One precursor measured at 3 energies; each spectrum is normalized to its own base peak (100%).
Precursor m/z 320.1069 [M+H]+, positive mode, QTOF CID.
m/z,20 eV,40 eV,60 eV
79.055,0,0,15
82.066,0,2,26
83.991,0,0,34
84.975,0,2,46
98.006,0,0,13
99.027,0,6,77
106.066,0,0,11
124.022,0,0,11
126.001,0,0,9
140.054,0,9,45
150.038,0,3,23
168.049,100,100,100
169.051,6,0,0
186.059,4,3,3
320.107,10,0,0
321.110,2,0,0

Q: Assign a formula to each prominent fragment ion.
168.049 C8H10NOS+; 150.038 C8H8NS+; 140.054 C7H10NS+; 124.022 C6H6NS+; 106.066 C7H8N+; 98.006 C4H4NS+; 83.991 C3H2NS+; 79.055 C6H7+
Composition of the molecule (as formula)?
C15H17N3O3S
2D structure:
CC(C)Cc1nc(C(=O)N(C)c2ccc([N+](=O)[O-])cc2)cs1
Name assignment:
N-methyl-2-(2-methylpropyl)-N-(4-nitrophenyl)-1,3-thiazole-4-carboxamide
